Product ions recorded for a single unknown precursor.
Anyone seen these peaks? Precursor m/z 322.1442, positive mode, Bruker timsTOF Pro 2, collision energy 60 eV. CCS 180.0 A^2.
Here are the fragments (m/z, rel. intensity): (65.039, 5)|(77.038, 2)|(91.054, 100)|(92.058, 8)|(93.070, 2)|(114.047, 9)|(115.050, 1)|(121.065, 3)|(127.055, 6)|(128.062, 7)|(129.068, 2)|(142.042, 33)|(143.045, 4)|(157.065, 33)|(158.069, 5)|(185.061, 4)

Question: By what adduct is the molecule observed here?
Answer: [M+H]+
Question: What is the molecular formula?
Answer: C20H19NO3
Question: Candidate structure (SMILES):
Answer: COc1ccc2cc(C(=O)NCc3ccccc3OC)ccc2c1
